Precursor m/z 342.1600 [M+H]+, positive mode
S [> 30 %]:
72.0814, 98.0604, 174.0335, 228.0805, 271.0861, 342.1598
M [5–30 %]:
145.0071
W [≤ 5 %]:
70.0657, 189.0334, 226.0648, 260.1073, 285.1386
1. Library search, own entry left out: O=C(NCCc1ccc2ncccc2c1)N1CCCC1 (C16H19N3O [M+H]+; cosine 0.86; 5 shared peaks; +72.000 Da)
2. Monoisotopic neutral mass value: 341.1522
3. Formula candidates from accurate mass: C14H23N5O3S (+1.7 ppm), C13H25ClFN3O4 (+2.8 ppm), C11H25Cl2N7O (+8.7 ppm); 44 CHNOPSFCl formulas within 10 ppm
4. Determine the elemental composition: C14H23N5O3S
5. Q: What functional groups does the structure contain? sulfonamide, urea, piperidine, pyrazole
6. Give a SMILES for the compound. C=CCN(C)C(=O)NC1CCN(S(=O)(=O)c2cnn(C)c2)CC1
7. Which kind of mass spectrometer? Bruker timsTOF Pro 2
8. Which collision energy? 20 eV
9. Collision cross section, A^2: 178.6
